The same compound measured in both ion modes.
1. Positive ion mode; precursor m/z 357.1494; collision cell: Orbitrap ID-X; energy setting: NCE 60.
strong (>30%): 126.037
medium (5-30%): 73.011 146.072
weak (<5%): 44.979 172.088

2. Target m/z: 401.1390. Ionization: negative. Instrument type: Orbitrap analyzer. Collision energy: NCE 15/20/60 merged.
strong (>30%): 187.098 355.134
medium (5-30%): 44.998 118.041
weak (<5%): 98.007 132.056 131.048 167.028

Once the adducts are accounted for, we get 356.1421 from 357.1494 as [M+H]+, 356.1408 from 401.1390 as [M+HCOO]-.
Formula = C17H20N6OS
Fragments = from the [M+H]+ precursor, 146.072 C8H8N3+, 126.037 C6H8NS+
Smiles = Cc1csc(C(C)NC(=O)N2CCN(c3ccc(C#N)cn3)CC2)n1
